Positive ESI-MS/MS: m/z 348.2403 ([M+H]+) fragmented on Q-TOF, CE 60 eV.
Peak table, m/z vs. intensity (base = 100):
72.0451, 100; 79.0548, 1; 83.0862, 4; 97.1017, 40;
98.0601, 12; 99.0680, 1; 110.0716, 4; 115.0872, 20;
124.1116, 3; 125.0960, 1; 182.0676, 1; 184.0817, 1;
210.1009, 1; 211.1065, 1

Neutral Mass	347.2321
Precursor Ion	C18H30N5O2+
Fragments	115.0872 C5H11N2O+, 97.1017 C7H13+, 72.0451 C3H6NO+
Formula	C18H29N5O2
Rdbe	7
Groups	amide
Smiles	CC(NC(=O)CC1CCCCC1)C(=O)NCCn1cnnc1C1CC1
